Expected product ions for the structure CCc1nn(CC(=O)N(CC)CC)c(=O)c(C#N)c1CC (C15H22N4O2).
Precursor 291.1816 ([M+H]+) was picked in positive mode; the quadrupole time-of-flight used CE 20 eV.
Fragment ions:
mz_array = np.array([74.097,190.099,218.093])
intensity_array = np.array([91,1000,760])
label = ["C4H12N+","C10H12N3O+","C11H12N3O2+"]
